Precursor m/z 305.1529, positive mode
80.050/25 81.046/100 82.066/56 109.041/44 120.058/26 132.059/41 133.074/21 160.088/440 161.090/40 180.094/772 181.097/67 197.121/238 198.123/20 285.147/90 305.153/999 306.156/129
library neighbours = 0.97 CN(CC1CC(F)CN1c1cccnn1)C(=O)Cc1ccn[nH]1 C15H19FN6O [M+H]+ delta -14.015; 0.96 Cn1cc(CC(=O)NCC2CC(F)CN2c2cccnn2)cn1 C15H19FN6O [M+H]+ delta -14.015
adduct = [M+H]+
candidate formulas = C14H17FN6O (+2.7 ppm), C14H20N6S (-4.6 ppm), C11H21FN6OS (-8.3 ppm); 31 CHNOPSFCl formulas within 10 ppm
formula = C14H17FN6O
fragments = 285.147 C14H17N6O+, 197.121 C9H14FN4+, 180.094 C9H11FN3+, 109.041 C5H5N2O+, 82.066 C5H8N+
groups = amide, pyrrolidine, pyrazole
smiles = O=C(Cc1ccn[nH]1)NCC1CC(F)CN1c1cccnn1
name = N-{[(2S,4S)-4-fluoro-1-(pyridazin-3-yl)pyrrolidin-2-yl]methyl}-2-(1H-pyrazol-5-yl)acetamide
instrument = Bruker timsTOF Pro 2
collision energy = 20/40/60 eV combined
ccs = 168.4
